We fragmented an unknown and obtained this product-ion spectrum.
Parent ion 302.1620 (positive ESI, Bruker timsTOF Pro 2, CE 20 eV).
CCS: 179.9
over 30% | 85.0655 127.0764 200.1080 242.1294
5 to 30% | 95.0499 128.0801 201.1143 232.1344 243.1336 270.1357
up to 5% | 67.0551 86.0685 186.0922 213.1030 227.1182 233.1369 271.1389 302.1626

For [M+H]+ the neutral molecule weighs 302.1620 - 1.0073 = 301.1547.
Tolerance 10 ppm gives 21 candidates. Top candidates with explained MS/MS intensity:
C12H20FN5O3 -1.0 ppm, 92%
C13H24N3O3P -2.7 ppm, 79%
C15H19N5O2 +2.8 ppm, 93%
C15H19N5O2 was retained as the molecular formula: +2.8 ppm, RDBE 9, best fragment agreement.
Peak-by-peak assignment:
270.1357 C14H16N5O+, loss of methanol (CH4O)
232.1344 C14H18NO2+, loss of CH2N4
200.1080 C13H14NO+, loss of C2H6N4O
127.0764 C7H11O2+, loss of C8H9N5
95.0499 C6H7O+, loss of C9H13N5O
85.0655 C5H9O+, loss of C10H11N5O
Fragmentation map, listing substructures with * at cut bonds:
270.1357 *CCC1(C(=O)Nc2ccc(Cc3nnn[nH]3)cc2)CC1
232.1344 *Cc1ccc(NC(=O)C2(CCOC)CC2)cc1
200.1080 *CCC1(C(=O)Nc2ccc(C*)cc2)CC1
127.0764 *C(=O)C1(CCOC)CC1
Formula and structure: C15H19N5O2; COCCC1(C(=O)Nc2ccc(Cc3nnn[nH]3)cc2)CC1
